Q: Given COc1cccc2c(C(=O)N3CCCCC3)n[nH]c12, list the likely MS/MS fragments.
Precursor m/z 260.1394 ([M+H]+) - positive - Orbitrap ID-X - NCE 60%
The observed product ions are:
65.038/20.0 [C5H5+]|86.096/27.2 [C5H12N+]|90.034/11.0|92.049/65.7 [C6H6N+]|104.026/20.4|117.045/18.8 [C7H5N2+]|119.060/28.6 [C7H7N2+]|120.044/38.0|160.027/7.5 [C8H4N2O2+]|175.050/100.0 [C9H7N2O2+]
